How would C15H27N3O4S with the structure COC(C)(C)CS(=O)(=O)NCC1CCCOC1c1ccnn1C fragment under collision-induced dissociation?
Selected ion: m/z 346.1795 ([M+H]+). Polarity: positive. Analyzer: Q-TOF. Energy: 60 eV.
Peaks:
>30%	94.0655 [C6H8N+] 95.0619 [C5H7N2+] 121.0768 [C7H9N2+] 122.0838 [C7H10N2+] 137.0716 [C7H9N2O+] 167.1185 [C9H15N2O+]
5-30%	83.0606 [C4H7N2+] 97.0653 [C6H9O+] 106.0655 [C7H8N+] 107.0608 [C6H7N2+] 108.0809 109.0767 [C6H9N2+] 133.0769 [C8H9N2+] 135.0922 [C8H11N2+] 145.0070 149.1075 [C9H13N2+]
CCS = 177.8
